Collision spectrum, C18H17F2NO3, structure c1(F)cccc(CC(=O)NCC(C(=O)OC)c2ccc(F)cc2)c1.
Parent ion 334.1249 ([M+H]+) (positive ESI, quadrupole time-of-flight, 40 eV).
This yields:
Big peaks, 30-100%: 109.0451 [C7H6F+]	121.0452 [C8H6F+]	138.0717 [C8H9FN+]. Mid-size peaks, 5-30%: 118.0655 [C8H8N+]	139.0556 [C8H8FO+]	166.0668 [C9H9FNO+]. Small peaks, 0-5%: 91.0546 [C7H7+]	101.0389 [C8H5+].
